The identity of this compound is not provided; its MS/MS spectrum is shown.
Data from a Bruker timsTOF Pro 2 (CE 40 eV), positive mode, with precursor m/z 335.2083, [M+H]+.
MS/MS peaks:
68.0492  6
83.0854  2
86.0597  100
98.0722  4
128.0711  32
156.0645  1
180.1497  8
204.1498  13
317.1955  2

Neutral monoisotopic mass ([M+H]+): 335.2083 - 1.0073 = 334.2010 Da
Taking C17H26N4O3 from the 21 candidates at 10 ppm (+1.6 ppm error, RDBE 7).
Working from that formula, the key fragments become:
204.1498 C12H18N3+, loss of C5H9NO3
180.1497 C10H18N3+, loss of C7H9NO3
128.0711 C6H10NO2+, loss of C11H17N3O
98.0722 C4H8N3+, loss of C13H19NO3
86.0597 C4H8NO+, loss of C13H19N3O2
68.0492 C4H6N+, loss of C13H21N3O3
Give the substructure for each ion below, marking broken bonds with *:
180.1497 *Nc1cc(C)n(C2CCCCC2)n1
128.0711 *C1CC(O)CN1C(C)=O
98.0722 *Nc1cc(C)n(*)n1
86.0597 *C1CC(O)CN1*
Conclusion: (2R,4R)-1-acetyl-N-(1-cyclohexyl-5-methyl-1H-pyrazol-3-yl)-4-hydroxypyrrolidine-2-carboxamide, C17H26N4O3, CC(=O)N1CC(O)CC1C(=O)Nc1cc(C)n(C2CCCCC2)n1.
